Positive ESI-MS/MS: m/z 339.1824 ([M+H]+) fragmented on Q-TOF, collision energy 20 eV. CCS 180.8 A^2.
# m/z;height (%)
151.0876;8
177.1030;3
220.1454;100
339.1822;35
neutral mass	338.1743
candidate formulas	C12H22N10S (+0.5 ppm), C16H23FN4O3 (-0.9 ppm), C19H22N4O2 (+2.5 ppm), C14H23ClN8 (+5.0 ppm), C16H32ClO3P (-7.8 ppm); 38 CHNOPSFCl formulas within 10 ppm
formula	C19H22N4O2
fragments	220.1454 C12H18N3O+, 177.1030 C10H13N2O+, 151.0876 C8H11N2O+
smiles	c12ccccc1nc(C(C)N1CCN(c3cc(OC)ccn3)CC1)o2
name	2-{1-[4-(4-methoxypyridin-2-yl)piperazin-1-yl]ethyl}-1,3-benzoxazole
